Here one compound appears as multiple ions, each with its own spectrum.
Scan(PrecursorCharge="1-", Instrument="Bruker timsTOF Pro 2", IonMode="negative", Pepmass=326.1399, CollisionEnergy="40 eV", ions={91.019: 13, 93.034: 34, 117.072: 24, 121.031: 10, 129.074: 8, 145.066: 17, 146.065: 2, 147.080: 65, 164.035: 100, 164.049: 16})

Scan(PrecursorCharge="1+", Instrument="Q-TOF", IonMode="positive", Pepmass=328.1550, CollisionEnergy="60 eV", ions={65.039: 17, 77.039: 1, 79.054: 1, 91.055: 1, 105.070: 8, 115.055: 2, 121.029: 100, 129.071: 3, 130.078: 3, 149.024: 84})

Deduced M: 327.1472 from 326.1399 as [M-H]-, 327.1477 from 328.1550 as [M+H]+.
Neutral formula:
C19H21NO4
What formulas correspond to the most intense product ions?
from the [M+H]+ precursor, 149.024 C8H5O3+, 121.029 C7H5O2+, 105.070 C8H9+, 65.039 C5H5+
Assigned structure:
Cc1ccc(CC(CO)CNC(=O)c2ccc3c(c2)OCO3)cc1
